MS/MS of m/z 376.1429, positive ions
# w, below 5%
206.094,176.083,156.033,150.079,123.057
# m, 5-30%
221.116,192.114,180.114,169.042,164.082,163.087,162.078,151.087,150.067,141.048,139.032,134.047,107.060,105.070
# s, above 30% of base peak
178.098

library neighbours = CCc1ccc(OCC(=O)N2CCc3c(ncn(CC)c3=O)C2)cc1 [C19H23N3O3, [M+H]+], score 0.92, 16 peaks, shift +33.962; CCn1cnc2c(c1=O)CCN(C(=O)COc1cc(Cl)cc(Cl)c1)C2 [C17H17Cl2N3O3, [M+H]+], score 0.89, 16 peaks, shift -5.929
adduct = [M+H]+
formula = C19H22ClN3O3
rdbe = 10
smiles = CCn1cnc2c(c1=O)CCN(C(=O)COc1cc(C)c(Cl)c(C)c1)C2
instrument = Bruker timsTOF Pro 2
collision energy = 40 eV
ccs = 198.8
